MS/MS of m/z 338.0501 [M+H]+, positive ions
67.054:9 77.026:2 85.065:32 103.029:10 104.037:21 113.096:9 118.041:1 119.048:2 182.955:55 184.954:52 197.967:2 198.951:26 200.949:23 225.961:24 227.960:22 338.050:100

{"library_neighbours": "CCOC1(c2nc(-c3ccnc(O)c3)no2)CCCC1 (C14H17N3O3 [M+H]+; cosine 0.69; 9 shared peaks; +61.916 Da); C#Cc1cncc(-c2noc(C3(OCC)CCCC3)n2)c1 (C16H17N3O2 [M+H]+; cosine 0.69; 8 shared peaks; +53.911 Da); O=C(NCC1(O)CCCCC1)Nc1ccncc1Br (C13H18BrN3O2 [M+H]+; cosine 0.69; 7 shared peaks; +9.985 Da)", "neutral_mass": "337.0426", "formula": "C14H16BrN3O2", "fragments": "225.961 C7H5BrN3O+, 113.096 C7H13O+, 104.037 C6H4N2+, 103.029 C6H3N2+, 85.065 C5H9O+, 67.054 C5H7+", "smiles": "CCOC1(c2nc(-c3ccncc3Br)no2)CCCC1", "name": "3-bromo-4-[5-(1-ethoxycyclopentyl)-1,2,4-oxadiazol-3-yl]pyridine", "instrument": "Bruker timsTOF Pro 2", "collision_energy": "stepped 20/40/60 eV", "ccs": "175.4"}
